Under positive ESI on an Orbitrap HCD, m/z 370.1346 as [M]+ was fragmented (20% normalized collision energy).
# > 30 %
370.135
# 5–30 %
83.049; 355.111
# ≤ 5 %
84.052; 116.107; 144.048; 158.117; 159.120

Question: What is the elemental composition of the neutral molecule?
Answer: C20H22N2O3S
Question: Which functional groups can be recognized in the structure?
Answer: alcohol, methoxy, nitrile, benzene ring, piperidine, thiophene
Question: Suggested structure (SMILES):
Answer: COc1ccc(C(C#N)=Cc2ccc(N3CCC(O)CC3)s2)cc1OC
